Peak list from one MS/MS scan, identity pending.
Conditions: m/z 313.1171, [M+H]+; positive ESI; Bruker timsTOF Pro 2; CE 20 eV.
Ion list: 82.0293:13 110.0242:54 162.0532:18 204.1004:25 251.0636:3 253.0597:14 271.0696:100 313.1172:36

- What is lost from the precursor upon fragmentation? C3H6 (propene) to 271.0696
- What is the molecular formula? C15H15F3N2O2
- SMILES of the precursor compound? CC(C)N(C(=O)Cc1ccon1)c1cccc(C(F)(F)F)c1
- Structure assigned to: 2-(1,2-oxazol-3-yl)-N-(propan-2-yl)-N-[3-(trifluoromethyl)phenyl]acetamide
